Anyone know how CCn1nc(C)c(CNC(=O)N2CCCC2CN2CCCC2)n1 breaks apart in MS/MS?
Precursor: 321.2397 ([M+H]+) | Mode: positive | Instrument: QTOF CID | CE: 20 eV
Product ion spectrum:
30-100%: 321.2404 [C16H29N6O+]; 155.1546 [C9H19N2+]
5-30%: 250.1671 [C12H20N5O+]; 84.0812 [C5H10N+]
0-5%: 181.1343 [C10H17N2O+]
